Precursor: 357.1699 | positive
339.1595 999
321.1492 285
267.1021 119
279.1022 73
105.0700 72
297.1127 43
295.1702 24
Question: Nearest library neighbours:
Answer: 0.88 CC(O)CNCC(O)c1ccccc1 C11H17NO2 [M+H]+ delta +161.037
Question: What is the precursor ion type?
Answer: [M+H]+
Question: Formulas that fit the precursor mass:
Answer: C21H24O5 (+0.7 ppm), C9H25ClN10OS (+1.2 ppm), C11H25FN6O4S (-4.4 ppm), C22H25FOS (+4.5 ppm); 30 CHNOPSFCl formulas within 5 ppm
Question: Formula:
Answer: C21H24O5
Question: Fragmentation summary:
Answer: 339.1595 C21H23O4+; 321.1492 C21H21O3+; 279.1022 C18H15O3+; 267.1021 C17H15O3+; 105.0700 C8H9+
Question: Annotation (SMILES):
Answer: COc1cc(CCc2ccccc2)c(C(=O)O)c2c1CC(C(C)(C)O)O2
Question: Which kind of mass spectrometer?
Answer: Orbitrap ID-X
Question: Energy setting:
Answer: 20% (normalized)
